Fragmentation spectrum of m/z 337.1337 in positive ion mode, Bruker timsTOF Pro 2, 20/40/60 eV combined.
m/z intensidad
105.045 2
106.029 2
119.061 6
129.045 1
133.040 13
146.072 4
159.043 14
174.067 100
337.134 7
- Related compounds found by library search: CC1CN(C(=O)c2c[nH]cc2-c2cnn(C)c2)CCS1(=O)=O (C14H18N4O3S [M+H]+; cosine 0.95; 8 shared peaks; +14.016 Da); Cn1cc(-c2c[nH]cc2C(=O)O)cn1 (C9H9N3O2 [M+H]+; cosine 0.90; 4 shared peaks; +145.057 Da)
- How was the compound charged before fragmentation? [M+H]+
- Provide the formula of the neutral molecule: C15H20N4O3S
- Write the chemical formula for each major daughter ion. 174.067 C9H8N3O+; 133.040 C7H5N2O+; 119.061 C7H7N2+
- Key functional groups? amide; sulfone; pyrazole
- Proposed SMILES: CC1CN(C(=O)c2c[nH]cc2-c2cnn(C)c2)CCS(=O)(=O)C1
